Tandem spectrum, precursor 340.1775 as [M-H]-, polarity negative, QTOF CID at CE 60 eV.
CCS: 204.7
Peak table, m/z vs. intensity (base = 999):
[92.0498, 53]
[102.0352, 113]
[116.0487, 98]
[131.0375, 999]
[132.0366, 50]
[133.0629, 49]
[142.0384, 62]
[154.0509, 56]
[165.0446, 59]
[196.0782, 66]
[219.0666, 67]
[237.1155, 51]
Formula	C18H23N5O2
Smiles	COCc1n[nH]c(C2CCCCN2Cc2cc(C#N)ccc2OC)n1
